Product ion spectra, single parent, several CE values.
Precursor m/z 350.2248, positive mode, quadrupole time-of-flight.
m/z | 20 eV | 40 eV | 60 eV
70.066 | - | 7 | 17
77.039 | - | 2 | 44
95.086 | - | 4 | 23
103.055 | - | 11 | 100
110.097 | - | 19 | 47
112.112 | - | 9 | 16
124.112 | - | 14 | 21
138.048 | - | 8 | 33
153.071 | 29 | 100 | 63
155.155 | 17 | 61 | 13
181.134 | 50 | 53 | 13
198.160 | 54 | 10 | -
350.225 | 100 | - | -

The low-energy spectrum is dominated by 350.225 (C19H29FN3O2+), the high-energy spectrum by 103.055 (C8H7+).
ADDUCT: [M+H]+
FRAGMENTS: 198.160 C10H20N3O+, 181.134 C10H17N2O+, 155.155 C9H19N2+, 153.071 C9H10FO+, 124.112 C8H14N+, 112.112 C7H14N+, 110.097 C7H12N+, 103.055 C8H7+
FORMULA: C19H28FN3O2
NAME: N-[1-(2-fluoro-6-methoxyphenyl)ethyl]-6-methyl-decahydro-1,6-naphthyridine-1-carboxamide
SMILES: COc1cccc(F)c1C(C)NC(=O)N1CCCC2CN(C)CCC21
